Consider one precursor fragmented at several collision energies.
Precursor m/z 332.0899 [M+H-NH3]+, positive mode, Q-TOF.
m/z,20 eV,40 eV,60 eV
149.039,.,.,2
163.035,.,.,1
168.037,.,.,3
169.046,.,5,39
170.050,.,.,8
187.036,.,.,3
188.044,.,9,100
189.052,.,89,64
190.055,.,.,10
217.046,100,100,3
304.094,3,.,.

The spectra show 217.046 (C13H7F2O+) as the strongest signal at low energy, with 188.044 (C12H6F2+) taking its place at high energy.
1. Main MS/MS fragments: 217.046 C13H7F2O+, 188.044 C12H6F2+
2. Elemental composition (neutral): C18H15F3N2O2
3. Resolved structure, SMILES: NC(=O)C1CC(F)CN1C(=O)c1cccc(-c2c(F)cccc2F)c1
